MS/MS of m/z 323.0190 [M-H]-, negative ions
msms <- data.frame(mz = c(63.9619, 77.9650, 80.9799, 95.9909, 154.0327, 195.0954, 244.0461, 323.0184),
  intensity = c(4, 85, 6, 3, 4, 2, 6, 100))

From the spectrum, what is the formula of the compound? C10H16N2O4S3
Which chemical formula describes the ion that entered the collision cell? C10H15N2O4S3-
Functional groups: sulfone; secondary amine; sulfonamide; thiophene
Propose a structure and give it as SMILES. CCNC1CC(C)S(=O)(=O)c2sc(S(N)(=O)=O)cc21
Library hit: dorzolamide
Instrument: Orbitrap ID-X
Which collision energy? stepped or merged NCE 20/30/45/60
